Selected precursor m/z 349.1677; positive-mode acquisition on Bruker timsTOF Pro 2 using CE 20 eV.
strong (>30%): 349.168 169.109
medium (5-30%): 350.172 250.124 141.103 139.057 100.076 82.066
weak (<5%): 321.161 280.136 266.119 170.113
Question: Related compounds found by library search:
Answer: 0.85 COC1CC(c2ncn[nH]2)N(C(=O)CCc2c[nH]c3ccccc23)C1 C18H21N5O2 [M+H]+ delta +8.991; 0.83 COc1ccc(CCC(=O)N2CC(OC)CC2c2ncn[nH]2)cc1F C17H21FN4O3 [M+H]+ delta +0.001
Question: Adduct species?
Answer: [M+H]+
Question: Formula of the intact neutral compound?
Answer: C17H21FN4O3
Question: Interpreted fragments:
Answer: 139.057 C8H8FO+; 100.076 C5H10NO+; 82.066 C5H8N+
Question: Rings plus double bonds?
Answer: 9
Question: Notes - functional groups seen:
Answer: amide, alcohol, methoxy, benzene ring, pyrrolidine, aryl fluoride
Question: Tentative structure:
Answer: COc1ccc(CCC(=O)N2CCC(O)(Cn3ccnn3)C2)cc1F
Question: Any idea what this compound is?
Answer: 3-(3-fluoro-4-methoxyphenyl)-1-{3-hydroxy-3-[(1H-1,2,3-triazol-1-yl)methyl]pyrrolidin-1-yl}propan-1-one
